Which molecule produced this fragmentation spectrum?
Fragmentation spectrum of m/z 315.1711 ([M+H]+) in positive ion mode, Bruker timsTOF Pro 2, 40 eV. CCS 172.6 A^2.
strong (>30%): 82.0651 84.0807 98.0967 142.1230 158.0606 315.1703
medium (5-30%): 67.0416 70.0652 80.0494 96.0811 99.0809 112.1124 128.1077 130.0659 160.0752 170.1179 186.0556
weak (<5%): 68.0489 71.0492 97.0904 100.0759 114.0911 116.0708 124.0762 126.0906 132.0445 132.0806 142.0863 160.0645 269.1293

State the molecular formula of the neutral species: C18H22N2O3
Annotated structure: CCOC1CCCN(C(=O)Cn2ccc(=O)c3ccccc32)C1
What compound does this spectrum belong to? 1-[2-(3-ethoxypiperidin-1-yl)-2-oxoethyl]-1,4-dihydroquinolin-4-one
